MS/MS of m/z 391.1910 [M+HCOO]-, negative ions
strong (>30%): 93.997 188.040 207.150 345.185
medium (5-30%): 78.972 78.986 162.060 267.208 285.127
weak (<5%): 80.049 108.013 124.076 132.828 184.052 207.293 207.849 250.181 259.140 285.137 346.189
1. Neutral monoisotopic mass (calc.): 346.1926
2. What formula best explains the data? C16H30N2O4S
3. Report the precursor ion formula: C17H31N2O6S-
4. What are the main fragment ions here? 345.185 C16H29N2O4S-, 267.208 C15H27N2O2-, 207.150 C12H19N2O-, 188.040 C7H10NO3S-, 93.997 CH4NO2S-
5. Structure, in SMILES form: CC(C)OC1CC(NC(=O)C2CCN(S(C)(=O)=O)CC2)C1(C)C
6. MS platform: Bruker timsTOF Pro 2
7. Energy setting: 40 eV
8. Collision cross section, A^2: 197.6
